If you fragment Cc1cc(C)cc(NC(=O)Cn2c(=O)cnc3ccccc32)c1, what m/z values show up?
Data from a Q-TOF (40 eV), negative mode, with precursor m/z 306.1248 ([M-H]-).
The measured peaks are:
[
77.040 <75>
102.035 <81> = C7H4N-
104.051 <89> = C7H6N-
117.046 <120> = C7H5N2-
129.047 <354> = C8H5N2-
131.062 <999> = C8H7N2-
145.041 <467> = C8H5N2O-
159.057 <402> = C9H7N2O-
185.037 <36> = C10H5N2O2-
]
Ion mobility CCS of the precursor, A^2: 178.0
